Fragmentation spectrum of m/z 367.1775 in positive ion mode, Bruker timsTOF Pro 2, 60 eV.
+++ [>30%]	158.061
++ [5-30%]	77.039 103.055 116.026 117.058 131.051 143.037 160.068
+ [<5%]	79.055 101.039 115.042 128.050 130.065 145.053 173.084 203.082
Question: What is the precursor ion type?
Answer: [M+H]+
Question: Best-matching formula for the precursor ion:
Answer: C20H23N4O3+
Question: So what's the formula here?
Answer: C20H22N4O3
Question: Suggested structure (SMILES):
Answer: COc1ccc2c(C(=O)NC3CC(Cn4cccn4)CC3O)ccnc2c1
